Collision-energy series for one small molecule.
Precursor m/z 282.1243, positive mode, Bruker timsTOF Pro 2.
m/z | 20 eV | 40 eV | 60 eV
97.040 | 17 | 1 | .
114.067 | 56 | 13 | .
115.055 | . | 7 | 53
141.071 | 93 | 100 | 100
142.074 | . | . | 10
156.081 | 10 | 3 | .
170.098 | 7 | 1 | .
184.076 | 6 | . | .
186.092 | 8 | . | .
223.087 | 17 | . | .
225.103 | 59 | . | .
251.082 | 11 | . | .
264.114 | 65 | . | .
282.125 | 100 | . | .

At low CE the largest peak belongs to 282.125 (C16H16N3O2+); by high CE, 141.071 (C11H9+) is largest.
Anyone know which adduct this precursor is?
[M+H]+
Can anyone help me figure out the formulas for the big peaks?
264.114 C16H14N3O+, 251.082 C15H11N2O2+, 225.103 C14H13N2O+, 223.087 C14H11N2O+, 141.071 C11H9+, 114.067 C4H8N3O+, 97.040 C4H5N2O+
Chemical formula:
C16H15N3O2
Annotated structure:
CNC(=O)Cc1noc(Cc2ccc3ccccc3c2)n1
